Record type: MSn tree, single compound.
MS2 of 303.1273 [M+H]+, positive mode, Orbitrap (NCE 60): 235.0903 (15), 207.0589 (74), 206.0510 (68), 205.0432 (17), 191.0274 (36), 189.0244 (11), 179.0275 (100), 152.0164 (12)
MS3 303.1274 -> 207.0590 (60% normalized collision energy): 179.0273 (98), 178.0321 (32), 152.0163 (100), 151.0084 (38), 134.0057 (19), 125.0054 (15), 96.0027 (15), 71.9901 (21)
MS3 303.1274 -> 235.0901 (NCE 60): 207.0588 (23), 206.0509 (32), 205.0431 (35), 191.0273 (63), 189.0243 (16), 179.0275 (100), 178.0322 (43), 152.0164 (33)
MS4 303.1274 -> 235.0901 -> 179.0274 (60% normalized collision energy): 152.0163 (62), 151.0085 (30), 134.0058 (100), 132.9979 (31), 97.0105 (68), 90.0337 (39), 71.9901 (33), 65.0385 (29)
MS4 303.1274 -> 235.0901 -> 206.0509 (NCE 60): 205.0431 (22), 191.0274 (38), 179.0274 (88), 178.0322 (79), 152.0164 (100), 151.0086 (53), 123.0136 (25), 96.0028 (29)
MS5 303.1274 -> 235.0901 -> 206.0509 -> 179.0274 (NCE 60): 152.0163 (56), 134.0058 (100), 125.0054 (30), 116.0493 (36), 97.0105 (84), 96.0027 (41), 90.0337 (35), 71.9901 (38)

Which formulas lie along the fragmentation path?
C15H19N4OS+ -(C5H8N2)-> C10H11N2OS+
C15H19N4OS+ -(C3H4N2)-> C12H15N2OS+ -(C4H8)-> C8H7N2OS+
C15H19N4OS+ -(C3H4N2)-> C12H15N2OS+ -(C2H5)-> C10H10N2OS+ -(C2H3)-> C8H7N2OS+
Question: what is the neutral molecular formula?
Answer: C15H18N4OS
Question: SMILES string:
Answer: CCOc1cccc2sc(NCCCn3ccnc3)nc12
Question: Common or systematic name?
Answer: N-(3-(1H-imidazol-1-yl)propyl)-4-ethoxybenzo[d]thiazol-2-amine
